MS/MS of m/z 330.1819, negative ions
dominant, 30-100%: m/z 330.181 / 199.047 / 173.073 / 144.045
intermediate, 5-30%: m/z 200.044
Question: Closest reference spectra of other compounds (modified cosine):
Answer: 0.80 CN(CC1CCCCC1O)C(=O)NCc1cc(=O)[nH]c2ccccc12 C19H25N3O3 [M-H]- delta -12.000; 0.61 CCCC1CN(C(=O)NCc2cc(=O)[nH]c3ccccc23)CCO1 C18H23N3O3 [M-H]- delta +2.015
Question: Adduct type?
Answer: [M-H]-
Question: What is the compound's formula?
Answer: C18H25N3O3
Question: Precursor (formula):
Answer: C18H24N3O3-
Question: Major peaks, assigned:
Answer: 173.073 C10H9N2O-; 144.045 C9H6NO-
Question: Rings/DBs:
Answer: 8
Question: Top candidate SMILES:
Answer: CC(C)N(CC(C)(C)O)C(=O)NCc1cc(=O)[nH]c2ccccc12
Question: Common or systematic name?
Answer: 3-(2-hydroxy-2-methylpropyl)-1-[(2-oxo-1,2-dihydroquinolin-4-yl)methyl]-3-(propan-2-yl)urea
Question: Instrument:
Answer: Bruker timsTOF Pro 2
Question: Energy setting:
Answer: stepped 20/40/60 eV
Question: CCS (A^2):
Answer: 191.6
